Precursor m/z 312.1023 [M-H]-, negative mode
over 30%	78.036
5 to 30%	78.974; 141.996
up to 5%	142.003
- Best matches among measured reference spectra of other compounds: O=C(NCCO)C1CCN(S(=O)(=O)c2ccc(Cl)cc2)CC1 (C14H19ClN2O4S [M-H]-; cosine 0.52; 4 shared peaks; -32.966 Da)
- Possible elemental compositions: C13H19N3O4S (-0.2 ppm), C13H16F5NO2 (-1.7 ppm), C18H16FNO3 (-5.9 ppm), C9H15N9O2S (+8.4 ppm), C15H17F2NO4 (-9.5 ppm); 47 CHNOPSFCl formulas within 10 ppm
- Determine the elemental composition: C13H19N3O4S
- What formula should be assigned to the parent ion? C13H18N3O4S-
- Main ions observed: 141.996 C5H4NO2S-, 78.974 HNO2S-, 78.036 C5H4N-
- What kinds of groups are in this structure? carboxylic acid; tertiary amine; sulfonamide; pyridine; piperazine
- What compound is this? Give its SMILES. CCC(C(=O)O)N1CCN(S(=O)(=O)c2cccnc2)CC1
- What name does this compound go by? 2-[4-(pyridine-3-sulfonyl)piperazin-1-yl]butanoic acid
- Instrument: Bruker timsTOF Pro 2
- Which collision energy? 60 eV
- CCS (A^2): 166.9
